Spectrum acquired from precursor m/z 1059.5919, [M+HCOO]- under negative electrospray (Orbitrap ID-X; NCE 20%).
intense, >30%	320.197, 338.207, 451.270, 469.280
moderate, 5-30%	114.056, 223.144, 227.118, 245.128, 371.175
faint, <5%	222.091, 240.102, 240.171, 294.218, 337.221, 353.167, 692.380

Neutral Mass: 1014.5943
Formula: C58H78N8O8
Smiles: CNC(C)C(=O)NC(C(=O)N1CCCC1C(=O)NC1c2ccccc2CC1OCC#CC#CCOC1Cc2ccccc2C1NC(=O)C1CCCN1C(=O)C(NC(=O)C(C)NC)C1CCCCC1)C1CCCCC1
